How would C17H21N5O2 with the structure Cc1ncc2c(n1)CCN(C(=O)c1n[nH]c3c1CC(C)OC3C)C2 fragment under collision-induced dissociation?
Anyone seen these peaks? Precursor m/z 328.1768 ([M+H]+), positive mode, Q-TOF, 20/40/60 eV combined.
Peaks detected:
strong (above 30% of base peak): 135.0560 [C7H7N2O+] / 179.0824 [C9H11N2O2+] / 328.1777 [C17H22N5O2+]
medium (5-30%): 92.0499 [C6H6N+] / 106.0656 [C7H8N+] / 121.0767 [C7H9N2+] / 133.0766 [C8H9N2+] / 150.1033 [C8H12N3+]
CCS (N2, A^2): 187.5
